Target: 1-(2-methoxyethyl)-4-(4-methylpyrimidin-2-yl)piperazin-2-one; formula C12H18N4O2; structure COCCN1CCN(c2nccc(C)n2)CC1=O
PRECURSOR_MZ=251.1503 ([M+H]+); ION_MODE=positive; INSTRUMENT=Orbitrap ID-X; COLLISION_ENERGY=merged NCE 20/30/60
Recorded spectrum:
59.0489 (65)
68.0492 (83)
70.0649 (270)
94.0649 (72)
98.0599 (99)
102.0913 (199)
109.0758 (124)
111.0551 (317)
120.0555 (98)
122.0712 (148)
136.0869 (486)
148.0869 (609)
150.1025 (999)
219.1242 (758)
223.1555 (337)
251.1503 (371)
